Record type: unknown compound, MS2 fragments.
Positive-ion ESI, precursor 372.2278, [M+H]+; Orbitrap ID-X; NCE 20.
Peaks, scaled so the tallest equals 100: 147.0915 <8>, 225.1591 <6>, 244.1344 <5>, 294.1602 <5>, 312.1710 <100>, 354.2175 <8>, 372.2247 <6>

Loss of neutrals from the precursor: H2O (water) to 354.2175
Empirical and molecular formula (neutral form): C21H29N3O3
Contained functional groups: amide; alcohol; benzene ring; pyrazole
What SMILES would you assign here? CC(C)OCc1ccccc1CC(=O)NC1CC(Cn2cccn2)CC1O
